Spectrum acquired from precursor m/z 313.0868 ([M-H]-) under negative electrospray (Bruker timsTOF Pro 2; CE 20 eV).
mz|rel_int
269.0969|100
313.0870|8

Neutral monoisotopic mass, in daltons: 314.0936. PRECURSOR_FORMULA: C13H17N2O5S-. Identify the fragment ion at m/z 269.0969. C12H17N2O3S-. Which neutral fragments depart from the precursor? CO2 (carbon dioxide) to 269.0969. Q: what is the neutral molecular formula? C13H18N2O5S. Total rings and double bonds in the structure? 6. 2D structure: CCC(NS(=O)(=O)c1ccc(C(=O)O)nc1)C1CCCO1.
